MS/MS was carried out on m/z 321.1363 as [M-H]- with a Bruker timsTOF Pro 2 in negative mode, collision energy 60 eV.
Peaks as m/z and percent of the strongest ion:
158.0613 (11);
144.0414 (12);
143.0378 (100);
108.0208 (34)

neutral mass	322.1430
candidate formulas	C9H20FN8O2P (+1.5 ppm), C18H18N4O2 (+1.9 ppm), C10H19F5N4O2 (+2.4 ppm), C18H26OS2 (+3.3 ppm), C10H22N6O4S (+3.9 ppm); 38 CHNOPSFCl formulas within 10 ppm
formula	C18H18N4O2
precursor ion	C18H17N4O2-
fragments	158.0613 C10H8NO-, 108.0208 C4H2N3O-
name	N-[1-(cyclopropylmethyl)-1H-pyrazol-4-yl]-2-methoxyquinoline-4-carboxamide
smiles	n1cc(NC(=O)c2cc(OC)nc3ccccc23)cn1CC1CC1
